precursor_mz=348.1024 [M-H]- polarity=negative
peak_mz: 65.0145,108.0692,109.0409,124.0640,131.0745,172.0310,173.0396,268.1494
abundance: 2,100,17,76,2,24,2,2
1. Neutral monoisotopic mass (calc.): 349.1096
2. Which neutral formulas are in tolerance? C16H19N3O4S (+0.1 ppm), C14H21F2N3OS2 (+0.8 ppm), C12H22ClF2NO6 (-2.0 ppm), C17H20NO5P (+5.1 ppm); 84 CHNOPSFCl formulas within 10 ppm
3. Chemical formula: C16H19N3O4S
4. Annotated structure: [nH]1cc(S(=O)(=O)N2CCCc3cc(C(=O)O)ccc32)nc1C(C)C
5. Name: 1-{[2-(propan-2-yl)-1H-imidazol-4-yl]sulfonyl}-1,2,3,4-tetrahydroquinoline-6-carboxylic acid
6. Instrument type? Bruker timsTOF Pro 2
7. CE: 40 eV
8. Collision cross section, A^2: 179.0
